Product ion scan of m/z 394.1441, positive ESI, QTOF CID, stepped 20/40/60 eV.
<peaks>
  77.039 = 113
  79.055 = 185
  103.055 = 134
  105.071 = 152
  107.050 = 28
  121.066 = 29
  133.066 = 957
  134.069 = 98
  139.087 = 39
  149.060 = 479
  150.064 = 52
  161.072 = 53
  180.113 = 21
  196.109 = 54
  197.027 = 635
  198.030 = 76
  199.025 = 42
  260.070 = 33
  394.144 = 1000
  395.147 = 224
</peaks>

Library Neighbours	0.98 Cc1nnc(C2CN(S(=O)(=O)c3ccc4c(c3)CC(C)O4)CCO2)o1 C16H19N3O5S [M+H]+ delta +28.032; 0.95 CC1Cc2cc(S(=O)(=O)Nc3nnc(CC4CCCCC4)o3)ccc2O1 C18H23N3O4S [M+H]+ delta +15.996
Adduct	[M+H]+
Candidate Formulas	C13H18F3N7O4 (-1.1 ppm), C13H24ClF4N5S (-2.2 ppm), C18H23N3O5S (+2.5 ppm), C21H20ClN5O (+3.0 ppm), C21H25ClFNOS (+9.9 ppm); 129 CHNOPSFCl formulas within 10 ppm
Formula	C18H23N3O5S
Smiles	c1cc2c(cc1S(=O)(=O)N1CCOC(c3nnc(C(C)C)o3)C1)CC(C)O2
